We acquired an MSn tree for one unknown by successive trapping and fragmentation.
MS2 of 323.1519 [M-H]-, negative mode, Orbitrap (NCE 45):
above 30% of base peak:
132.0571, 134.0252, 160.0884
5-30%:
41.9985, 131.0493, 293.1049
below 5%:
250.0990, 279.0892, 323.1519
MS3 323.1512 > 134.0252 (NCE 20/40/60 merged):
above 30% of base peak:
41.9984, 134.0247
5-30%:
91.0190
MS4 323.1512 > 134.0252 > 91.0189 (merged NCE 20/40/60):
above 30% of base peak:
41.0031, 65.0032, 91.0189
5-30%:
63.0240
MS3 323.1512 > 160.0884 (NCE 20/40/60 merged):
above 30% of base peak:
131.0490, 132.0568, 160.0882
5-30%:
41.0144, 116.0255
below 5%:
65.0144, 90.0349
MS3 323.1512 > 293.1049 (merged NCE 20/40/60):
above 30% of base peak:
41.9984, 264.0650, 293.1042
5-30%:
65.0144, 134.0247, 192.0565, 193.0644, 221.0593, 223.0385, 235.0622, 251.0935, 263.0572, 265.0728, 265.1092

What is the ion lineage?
C18H19N4O2- -(C11H15N3)-> C7H4NO2- -(CHNO)-> C6H3O-
C18H19N4O2- -(C9H9NO2)-> C9H10N3-
C18H19N4O2- -(C2H6)-> C16H13N4O2-
Q: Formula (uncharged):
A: C18H20N4O2
Q: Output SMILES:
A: CCn1ncc2cc(C(=O)Nc3cccc(OCC)c3)c(C)nc21
